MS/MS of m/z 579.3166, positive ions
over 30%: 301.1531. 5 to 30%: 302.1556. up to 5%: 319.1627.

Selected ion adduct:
[2M+Na]+
Formula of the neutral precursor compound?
C15H22N2O3
Determine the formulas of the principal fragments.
301.1531 C15H22N2NaO3+
MS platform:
Bruker timsTOF Pro 2
Energy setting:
20 eV
Collision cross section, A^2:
250.3
